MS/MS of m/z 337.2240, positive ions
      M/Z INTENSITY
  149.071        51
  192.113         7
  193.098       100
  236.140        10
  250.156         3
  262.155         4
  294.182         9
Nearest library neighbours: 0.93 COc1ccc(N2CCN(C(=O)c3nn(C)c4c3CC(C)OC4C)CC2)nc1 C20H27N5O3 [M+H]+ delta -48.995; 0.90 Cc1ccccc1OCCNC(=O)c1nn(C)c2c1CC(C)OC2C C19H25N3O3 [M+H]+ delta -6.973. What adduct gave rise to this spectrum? [M+H]+. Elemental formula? C17H28N4O3. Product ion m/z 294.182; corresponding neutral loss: C2H5N. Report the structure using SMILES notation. COCCN1CCN(C(=O)c2nn(C)c3c2CC(C)OC3C)CC1. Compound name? rac-1-(2-methoxyethyl)-4-[(5R,7S)-1,5,7-trimethyl-1H,4H,5H,7H-pyrano[3,4-c]pyrazole-3-carbonyl]piperazine. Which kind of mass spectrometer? Bruker timsTOF Pro 2. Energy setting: 40 eV. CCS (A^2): 190.3.
